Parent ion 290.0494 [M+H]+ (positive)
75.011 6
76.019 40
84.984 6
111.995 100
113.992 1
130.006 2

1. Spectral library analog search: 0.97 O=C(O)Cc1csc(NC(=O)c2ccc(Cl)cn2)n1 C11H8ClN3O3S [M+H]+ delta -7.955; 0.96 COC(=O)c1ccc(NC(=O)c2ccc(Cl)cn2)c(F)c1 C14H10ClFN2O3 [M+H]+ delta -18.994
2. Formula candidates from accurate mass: C7H8F5N5S (+0.2 ppm), C14H9ClFN3O (+1.1 ppm), C6H16ClN5O2S2 (-4.4 ppm), C7H3F4N9 (-9.1 ppm); 47 CHNOPSFCl formulas within 10 ppm
3. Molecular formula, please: C14H9ClFN3O
4. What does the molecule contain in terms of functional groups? amide, nitrile, benzene ring, pyridine, aryl fluoride, aryl chloride
5. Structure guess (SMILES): CN(C(=O)c1ccc(Cl)cn1)c1ccc(F)cc1C#N
6. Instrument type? Bruker timsTOF Pro 2
7. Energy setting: 60 eV
8. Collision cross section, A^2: 160.3
